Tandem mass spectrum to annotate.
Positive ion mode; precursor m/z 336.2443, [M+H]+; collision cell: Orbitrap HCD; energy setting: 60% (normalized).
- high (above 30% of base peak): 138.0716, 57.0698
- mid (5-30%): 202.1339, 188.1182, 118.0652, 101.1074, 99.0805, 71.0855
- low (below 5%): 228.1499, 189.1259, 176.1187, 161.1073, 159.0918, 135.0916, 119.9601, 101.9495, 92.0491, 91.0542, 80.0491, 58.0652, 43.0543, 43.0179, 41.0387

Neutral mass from [M+H]+: 336.2443 - 1.0073 = 335.2370 Da.
5 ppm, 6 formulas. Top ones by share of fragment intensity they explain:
C19H30FN3O -0.8 ppm, 98%
C22H29N3 +2.6 ppm, 63%
C16H31F2N3O2 -4.2 ppm, 46%
C14H33N5O2S +4.6 ppm, 46%
C19H30FN3O accounts for m/z 138.0716 as C8H9FN+, something the runner-up C22H29N3 cannot do.
We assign C19H30FN3O, which fits the MS/MS peaks best (-0.8 ppm; RDBE = 6).
Key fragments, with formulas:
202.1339 C12H16N3+, loss of C7H15FO
138.0716 C8H9FN+, loss of C11H22N2O
118.0652 C8H8N+, loss of C11H23FN2O
101.1074 C5H13N2+, loss of C14H18FNO
57.0698 C4H9+, loss of C15H22FN3O; butyl cation
Rough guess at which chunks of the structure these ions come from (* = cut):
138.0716 *NCC(*)c1ccc(F)cc1
101.1074 *N1CCN(C)CC1
57.0698 *C(C)(C)C
The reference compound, CN1CCN(C(CNC(=O)CC(C)(C)C)c2ccc(F)cc2)CC1, has the formula C19H30FN3O.
